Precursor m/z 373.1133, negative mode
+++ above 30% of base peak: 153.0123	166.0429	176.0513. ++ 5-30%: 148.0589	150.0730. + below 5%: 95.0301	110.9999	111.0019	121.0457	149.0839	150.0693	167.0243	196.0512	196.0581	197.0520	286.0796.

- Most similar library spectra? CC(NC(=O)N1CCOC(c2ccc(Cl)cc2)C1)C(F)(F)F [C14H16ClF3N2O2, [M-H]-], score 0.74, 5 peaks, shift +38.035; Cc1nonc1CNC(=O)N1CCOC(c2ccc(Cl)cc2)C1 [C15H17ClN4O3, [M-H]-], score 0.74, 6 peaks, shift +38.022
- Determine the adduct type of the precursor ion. [M-H]-
- Mass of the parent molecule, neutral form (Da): 374.1197
- Formulas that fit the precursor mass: C13H19F5N4OS (+1.6 ppm), C20H20ClFN2O2 (+2.3 ppm), C13H25ClFN2O5P (+8.6 ppm), C18H14N8O2 (-9.1 ppm); 118 CHNOPSFCl formulas within 10 ppm
- Elemental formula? C20H20ClFN2O2
- Which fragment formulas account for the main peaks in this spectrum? 176.0513 C10H7FNO-; 166.0429 C9H9ClN-; 150.0730 C9H9FN-
- Predicted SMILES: O=C(NC1CC1c1cccc(F)c1)N1CCOC(c2ccc(Cl)cc2)C1
- Instrument: Bruker timsTOF Pro 2
- CE: 40 eV
- CCS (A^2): 189.2
